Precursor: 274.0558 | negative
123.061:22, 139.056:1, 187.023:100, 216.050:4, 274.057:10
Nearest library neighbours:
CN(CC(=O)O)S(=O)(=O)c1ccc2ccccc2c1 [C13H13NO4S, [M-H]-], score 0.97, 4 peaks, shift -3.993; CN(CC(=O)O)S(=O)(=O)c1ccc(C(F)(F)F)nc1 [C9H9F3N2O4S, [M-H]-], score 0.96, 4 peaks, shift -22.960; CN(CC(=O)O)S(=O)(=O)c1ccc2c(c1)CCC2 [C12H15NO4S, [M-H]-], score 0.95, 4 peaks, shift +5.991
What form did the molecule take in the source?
[M-H]-
Which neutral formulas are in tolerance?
C11H14FNO4S (+1.2 ppm), C9H14ClN5OS (+8.4 ppm), C15H6FN5 (+8.6 ppm), C8H14N5O2PS (+9.1 ppm); 34 CHNOPSFCl formulas within 10 ppm
What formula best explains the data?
C11H14FNO4S
Fragment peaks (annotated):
216.050 C9H11FNO2S-, 187.023 C8H8FO2S-, 123.061 C8H8F-
Proposed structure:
Cc1cc(S(=O)(=O)N(C)CC(=O)O)cc(C)c1F
Compound:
2-(N-methyl-4-fluoro-3,5-dimethylbenzenesulfonamido)acetic acid
Instrument:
Bruker timsTOF Pro 2
Collision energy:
20/40/60 eV combined
CCS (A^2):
160.4
